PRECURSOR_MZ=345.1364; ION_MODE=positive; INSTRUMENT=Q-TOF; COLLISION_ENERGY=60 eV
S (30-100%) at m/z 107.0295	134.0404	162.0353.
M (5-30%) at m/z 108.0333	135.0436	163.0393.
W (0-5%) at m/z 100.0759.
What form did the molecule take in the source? [M+H]+. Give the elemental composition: C17H17FN4O3. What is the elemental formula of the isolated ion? C17H18FN4O3+. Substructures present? amide; benzene ring; indole; morpholine; aryl fluoride. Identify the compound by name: 4-fluoro-2-[(2R,3S)-2-methyl-3-(3-methyl-1,2,4-oxadiazol-5-yl)morpholine-4-carbonyl]-1H-indole. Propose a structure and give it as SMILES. Cc1noc(C2C(C)OCCN2C(=O)c2cc3c(F)cccc3[nH]2)n1.
